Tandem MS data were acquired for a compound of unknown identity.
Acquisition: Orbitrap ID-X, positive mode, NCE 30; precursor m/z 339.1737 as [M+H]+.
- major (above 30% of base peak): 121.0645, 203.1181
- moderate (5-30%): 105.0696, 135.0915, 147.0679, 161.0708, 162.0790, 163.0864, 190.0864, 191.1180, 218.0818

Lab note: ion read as [M+H]+, so M = 339.1737 - 1.0073 = 338.1664 Da.
Considering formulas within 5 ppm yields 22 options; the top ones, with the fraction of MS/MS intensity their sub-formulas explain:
C17H26N2O3S 0.0 ppm, 100%
C15H20F2N6O -0.7 ppm, 88%
C17H24ClFN4 -2.7 ppm, 76%
C10H23FN8O2S +4.6 ppm, 87%
Fragment-based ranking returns C17H26N2O3S; error = 0.0 ppm, RDBE = 6.
My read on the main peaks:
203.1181 C12H15N2O+, loss of C5H12O2S
191.1180 C11H15N2O+, loss of C6H12O2S
147.0679 C9H9NO+, loss of C8H18NO2S
135.0915 C8H11N2+, loss of C9H16O3S
121.0645 C8H9O+, loss of C9H18N2O2S
105.0696 C8H9+, loss of C9H18N2O3S
Fragment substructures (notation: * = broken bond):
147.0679 *C(=O)NC(C)c1ccccc1
105.0696 *C(C)c1ccccc1
Confirmed: CC(NC(=O)CN(C1CCCCC1)S(C)(=O)=O)c1ccccc1 (C17H26N2O3S).
